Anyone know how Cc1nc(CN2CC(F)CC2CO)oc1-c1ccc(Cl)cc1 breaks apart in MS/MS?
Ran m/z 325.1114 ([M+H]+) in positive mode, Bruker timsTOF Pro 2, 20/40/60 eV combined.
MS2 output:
75.023:2[C6H3+] 101.039:15 102.047:23 132.082:18[C6H11FNO+] 137.016:100 206.038:70 325.112:8[C16H19ClFN2O2+]
